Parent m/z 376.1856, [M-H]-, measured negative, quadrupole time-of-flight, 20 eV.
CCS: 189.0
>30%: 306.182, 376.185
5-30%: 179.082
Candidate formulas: C17H26F3N3O3 (+0.7 ppm), C15H31F3NO4P (-3.7 ppm), C11H29ClFN7O4 (-6.6 ppm), C18H33FNO2PS (-6.6 ppm), C19H33ClFNOS (-7.1 ppm); 56 CHNOPSFCl formulas within 10 ppm. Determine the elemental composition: C17H26F3N3O3. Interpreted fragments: 306.182 C16H24N3O3-; 179.082 C9H11N2O2-. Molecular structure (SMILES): CC(C)Cn1[nH]c(CC(=O)N2CCC(C(C)(O)C(F)(F)F)CC2)cc1=O.
